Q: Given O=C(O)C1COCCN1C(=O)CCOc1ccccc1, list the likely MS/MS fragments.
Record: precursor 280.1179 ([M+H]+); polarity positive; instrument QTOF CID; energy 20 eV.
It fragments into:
86.061=28 = C4H8NO+ | 107.050=19 = C7H7O+ | 130.051=2 = C5H8NO3+ | 132.066=100 = C5H10NO3+ | 149.061=50 = C9H9O2+ | 186.077=21 = C8H12NO4+ | 234.113=18 = C13H16NO3+ | 262.108=2 = C14H16NO4+ | 280.119=13 = C14H18NO5+
Ion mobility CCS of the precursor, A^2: 163.9
